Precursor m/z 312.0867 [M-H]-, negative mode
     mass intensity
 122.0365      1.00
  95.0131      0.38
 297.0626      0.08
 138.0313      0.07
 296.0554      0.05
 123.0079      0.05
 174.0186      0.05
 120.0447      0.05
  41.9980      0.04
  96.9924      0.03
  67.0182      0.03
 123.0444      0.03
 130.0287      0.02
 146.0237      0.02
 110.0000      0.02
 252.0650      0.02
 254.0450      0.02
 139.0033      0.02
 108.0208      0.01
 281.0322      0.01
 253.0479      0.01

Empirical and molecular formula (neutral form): C17H15NO5
Unsaturation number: 11
What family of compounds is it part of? Isocoumarans
Which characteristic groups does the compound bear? lactone, amide, methoxy, benzene ring
What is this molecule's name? 3,5-dimethoxy-N-(1-oxo-1,3-dihydro-2-benzofuran-5-yl)benzamide
Best-matching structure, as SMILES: COc1cc(OC)cc(C(=O)Nc2ccc3c(c2)COC3=O)c1
Instrument: Orbitrap ID-X
CE: 60% (normalized)
